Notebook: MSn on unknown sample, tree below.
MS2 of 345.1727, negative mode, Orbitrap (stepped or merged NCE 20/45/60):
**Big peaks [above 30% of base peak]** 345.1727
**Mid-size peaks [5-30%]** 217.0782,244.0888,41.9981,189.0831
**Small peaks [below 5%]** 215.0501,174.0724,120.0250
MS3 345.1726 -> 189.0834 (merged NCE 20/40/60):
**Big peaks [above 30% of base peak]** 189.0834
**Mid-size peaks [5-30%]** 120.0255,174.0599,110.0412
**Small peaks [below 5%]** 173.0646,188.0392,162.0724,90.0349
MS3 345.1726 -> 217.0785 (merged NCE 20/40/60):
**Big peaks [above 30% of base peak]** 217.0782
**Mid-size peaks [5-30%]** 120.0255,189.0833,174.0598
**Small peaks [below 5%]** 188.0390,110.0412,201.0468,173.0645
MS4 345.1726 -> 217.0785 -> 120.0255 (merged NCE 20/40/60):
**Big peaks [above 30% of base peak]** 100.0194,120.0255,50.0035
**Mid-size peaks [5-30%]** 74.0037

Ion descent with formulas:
C18H22FN4O2- -(C7H12N2O2)-> C11H10FN2-
C18H22FN4O2- -(C6H12N2O)-> C12H10FN2O-
adduct: [M-H]-
formula: C18H23FN4O2
smiles: c1(NC(=O)N2CCC(O)CC2)cnn(-c2cccc(F)c2)c1CCC
